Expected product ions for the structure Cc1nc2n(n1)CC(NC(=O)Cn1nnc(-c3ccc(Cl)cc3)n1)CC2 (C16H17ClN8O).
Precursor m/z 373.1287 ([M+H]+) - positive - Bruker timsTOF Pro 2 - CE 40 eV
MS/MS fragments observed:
strong (>30%): 179.093 136.087
medium (5-30%): 167.037 165.020 163.098 152.106 138.011 134.072 110.072 97.064 68.050
weak (<5%): 345.123 208.120 190.109 151.098 135.079 95.061 69.045
